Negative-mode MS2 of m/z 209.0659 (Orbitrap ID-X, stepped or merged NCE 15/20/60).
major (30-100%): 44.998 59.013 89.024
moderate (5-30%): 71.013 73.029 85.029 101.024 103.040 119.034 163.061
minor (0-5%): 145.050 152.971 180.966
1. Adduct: [M+HCOO]-
2. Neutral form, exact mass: 164.0685
3. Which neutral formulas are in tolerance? C7H13FOS (+3.6 ppm), C6H12O5 (-4.7 ppm)
4. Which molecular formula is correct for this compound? C6H12O5
5. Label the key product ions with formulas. 163.061 C6H11O5-; 103.040 C4H7O3-; 89.024 C3H5O3-; 59.013 C2H3O2-; 44.998 CHO2-
6. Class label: Carbohydrates and carbohydrate conjugates
7. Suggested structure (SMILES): CC1OC(O)C(O)C(O)C1O
8. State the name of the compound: alpha-L-Rhamnose
9. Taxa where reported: Dipsacus azureus
